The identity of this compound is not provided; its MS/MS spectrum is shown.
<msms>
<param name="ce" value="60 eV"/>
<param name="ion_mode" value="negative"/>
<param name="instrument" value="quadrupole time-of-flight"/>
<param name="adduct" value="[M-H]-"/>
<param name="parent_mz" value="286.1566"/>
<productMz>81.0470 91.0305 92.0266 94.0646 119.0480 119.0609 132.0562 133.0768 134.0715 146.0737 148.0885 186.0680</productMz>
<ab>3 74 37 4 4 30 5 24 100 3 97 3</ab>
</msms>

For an [M-H]- ion, the uncharged species has mass 286.1566 + 1.0073 = 287.1639 Da.
Of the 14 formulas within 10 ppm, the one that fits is C16H21N3O2 (+1.7 ppm, RDBE 8).
Subformula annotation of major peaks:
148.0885 C8H10N3-, loss of C8H10O2
134.0715 C7H8N3-, loss of C9H12O2
133.0768 C8H9N2-, loss of C8H11NO2
132.0562 C7H6N3-, loss of C9H14O2
119.0609 C7H7N2-, loss of C9H13NO2
92.0266 C4H2N3-, loss of C12H18O2
91.0305 C5H3N2-, loss of C11H17NO2
Fragments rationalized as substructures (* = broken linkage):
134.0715 *N(*)c1ccnc(C2CC2)n1
132.0562 *N(*)c1ccnc(C2CC2)n1
119.0609 *c1ccnc(C2CC2)n1
Record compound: 3-(2-cyclopropylpyrimidin-4-yl)-3-azabicyclo[3.2.2]nonane-6-carboxylic acid [C16H21N3O2] O=C(O)C1CC2CCC1CN(c1ccnc(C3CC3)n1)C2
